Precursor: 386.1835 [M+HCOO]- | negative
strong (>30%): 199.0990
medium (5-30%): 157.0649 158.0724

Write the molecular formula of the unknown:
C18H23N5O2
Parent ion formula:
C19H24N5O4-
Fragment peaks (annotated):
199.0990 C11H11N4-; 158.0724 C9H8N3-
Propose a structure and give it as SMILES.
O=C(NC1CCC(O)CC1)N1CCn2c(nnc2-c2ccccc2)C1
Give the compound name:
3-phenyl-N-[(1r,4r)-4-hydroxycyclohexyl]-5H,6H,7H,8H-[1,2,4]triazolo[4,3-a]pyrazine-7-carboxamide
Instrument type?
Bruker timsTOF Pro 2
Which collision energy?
40 eV
CCS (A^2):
198.4
